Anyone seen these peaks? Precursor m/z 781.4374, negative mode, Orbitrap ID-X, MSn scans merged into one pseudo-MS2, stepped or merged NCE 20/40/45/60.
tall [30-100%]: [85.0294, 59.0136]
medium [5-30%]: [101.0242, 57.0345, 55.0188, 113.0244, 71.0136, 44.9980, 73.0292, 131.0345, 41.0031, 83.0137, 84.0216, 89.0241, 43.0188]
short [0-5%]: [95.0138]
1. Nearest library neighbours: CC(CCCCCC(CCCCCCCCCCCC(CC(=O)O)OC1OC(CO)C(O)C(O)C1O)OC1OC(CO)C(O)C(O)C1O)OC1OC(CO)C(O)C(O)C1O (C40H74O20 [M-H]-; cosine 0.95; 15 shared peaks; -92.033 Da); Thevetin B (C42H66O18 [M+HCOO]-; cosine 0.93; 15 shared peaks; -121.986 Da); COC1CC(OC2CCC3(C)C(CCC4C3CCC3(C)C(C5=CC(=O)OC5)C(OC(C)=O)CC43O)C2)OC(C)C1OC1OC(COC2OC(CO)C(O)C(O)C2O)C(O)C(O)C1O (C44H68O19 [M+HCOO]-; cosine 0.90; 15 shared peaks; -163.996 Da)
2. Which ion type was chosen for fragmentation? [M-H]-
3. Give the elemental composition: C41H66O14
4. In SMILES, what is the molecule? OC1C(CO)OC(OC2C(OC3CCC45CC46CC(O)C4(C)C(C(C)CCC=C(C)C(=O)O)CC(O)C4(C)C6CCC5C3(C)C)OCC(O)C2O)C(O)C1O
